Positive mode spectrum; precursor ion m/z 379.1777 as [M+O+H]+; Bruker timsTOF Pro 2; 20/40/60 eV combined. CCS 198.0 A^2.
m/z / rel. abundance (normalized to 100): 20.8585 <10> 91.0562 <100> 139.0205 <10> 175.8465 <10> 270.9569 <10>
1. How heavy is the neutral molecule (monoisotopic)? 362.1743
2. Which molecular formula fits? C21H22N4O2
3. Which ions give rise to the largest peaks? 91.0562 C7H7+
4. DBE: 13
5. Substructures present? amide, benzene ring, pyridine, piperidine, pyrazole
6. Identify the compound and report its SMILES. Cc1ccc(C(=O)N2CCCCC2c2cn[nH]c2)cc1Oc1ccncc1
